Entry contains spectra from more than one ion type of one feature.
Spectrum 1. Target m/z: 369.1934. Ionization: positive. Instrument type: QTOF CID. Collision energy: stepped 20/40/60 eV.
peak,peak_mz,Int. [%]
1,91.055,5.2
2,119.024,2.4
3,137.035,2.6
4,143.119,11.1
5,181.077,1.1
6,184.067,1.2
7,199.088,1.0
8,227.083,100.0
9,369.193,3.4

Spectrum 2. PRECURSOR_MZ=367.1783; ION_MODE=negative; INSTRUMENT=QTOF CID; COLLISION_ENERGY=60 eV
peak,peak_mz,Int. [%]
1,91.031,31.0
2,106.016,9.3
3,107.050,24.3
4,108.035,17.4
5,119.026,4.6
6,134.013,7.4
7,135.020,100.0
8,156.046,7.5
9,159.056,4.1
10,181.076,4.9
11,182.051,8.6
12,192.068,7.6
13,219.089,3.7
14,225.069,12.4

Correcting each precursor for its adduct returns 368.1861 from 369.1934 as [M+H]+, 368.1856 from 367.1783 as [M-H]-.
Composition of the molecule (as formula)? C20H24N4O3
Major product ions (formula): from the [M+H]+ precursor, 227.083 C13H11N2O2+, 143.119 C7H15N2O+, 91.055 C7H7+
Canonical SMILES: Cc1ccc(Oc2ccc(NC(=O)N3CCN4CCOCC4C3)cn2)cc1
